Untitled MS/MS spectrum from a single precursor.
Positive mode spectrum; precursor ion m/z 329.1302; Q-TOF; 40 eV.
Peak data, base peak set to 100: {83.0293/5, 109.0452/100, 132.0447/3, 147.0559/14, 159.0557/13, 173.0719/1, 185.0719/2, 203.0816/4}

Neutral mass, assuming [M+H]+: 329.1302 - 1.0073 = 328.1229 Da.
60 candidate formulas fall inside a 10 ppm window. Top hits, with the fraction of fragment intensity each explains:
C15H18F2N2O4 -1.6 ppm, 100%
C18H17FN2O3 +1.8 ppm, 100%
C11H14F2N8O2 +6.5 ppm, 100%
Although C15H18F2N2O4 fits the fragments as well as C18H17FN2O3 does, the formula is C18H17FN2O3 (+1.8 ppm, RDBE 11).
Observed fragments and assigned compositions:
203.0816 C11H11N2O2+, loss of C7H7FO
159.0557 C9H7N2O+, loss of C9H11FO2
109.0452 C7H6F+, loss of C11H12N2O3; fluorobenzyl
Fragment-to-structure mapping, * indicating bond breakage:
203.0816 *CC(O)Cn1ncc2ccccc2c1=O
159.0557 *Cn1ncc2ccccc2c1=O
109.0452 *Cc1ccccc1F
Note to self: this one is O=c1c2ccccc2cnn1CC(O)COCc1ccccc1F, C18H17FN2O3.
